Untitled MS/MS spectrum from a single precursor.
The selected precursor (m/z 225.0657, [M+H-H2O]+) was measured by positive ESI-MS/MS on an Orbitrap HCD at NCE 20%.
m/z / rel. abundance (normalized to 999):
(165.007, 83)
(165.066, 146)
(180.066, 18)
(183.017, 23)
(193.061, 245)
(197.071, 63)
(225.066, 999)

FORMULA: C13H10N2O3
SMILES: Cn1cc(C(=O)O)c(-c2coc3ccccc23)n1
NAME: 3-(1-benzofuran-3-yl)-1-methyl-1H-pyrazole-4-carboxylic acid
